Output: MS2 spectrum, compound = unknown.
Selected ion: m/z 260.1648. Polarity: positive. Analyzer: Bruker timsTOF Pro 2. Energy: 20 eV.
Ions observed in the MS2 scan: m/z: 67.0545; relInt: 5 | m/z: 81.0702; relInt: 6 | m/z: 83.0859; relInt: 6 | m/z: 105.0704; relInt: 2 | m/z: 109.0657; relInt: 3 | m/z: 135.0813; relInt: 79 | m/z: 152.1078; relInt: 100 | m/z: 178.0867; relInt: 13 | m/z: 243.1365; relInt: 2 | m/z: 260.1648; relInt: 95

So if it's [M+H]+, the molecule itself is 260.1648 - 1.0073 = 259.1575 Da.
7 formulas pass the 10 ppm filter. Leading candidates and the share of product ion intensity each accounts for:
C16H21NO2 +1.1 ppm, 100%
C9H21N7S -1.5 ppm, 98%
C6H19F2N7O2 +2.7 ppm, 86%
C11H22ClN5 +4.4 ppm, 98%
C9H18FN7O +7.1 ppm, 100%
Parsimony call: C16H21NO2 (+1.1 ppm, RDBE 7) beats C9H18FN7O, which covers the fragments equally but needs more heteroatom kinds.
Key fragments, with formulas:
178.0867 C10H12NO2+, loss of C6H10
152.1078 C9H14NO+, loss of C7H8O
135.0813 C9H11O+, loss of C7H11NO
83.0859 C6H11+, loss of C10H11NO2
81.0702 C6H9+, loss of C10H13NO2
Possible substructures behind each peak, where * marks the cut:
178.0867 *C(=O)NCCc1cccc(OC)c1
152.1078 *CCNC(=O)CC1C=CCC1
135.0813 *CCc1cccc(OC)c1
83.0859 *CC1C=CCC1
Hence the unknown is COc1cccc(CCNC(=O)CC2C=CCC2)c1, corresponding to C16H21NO2.
Why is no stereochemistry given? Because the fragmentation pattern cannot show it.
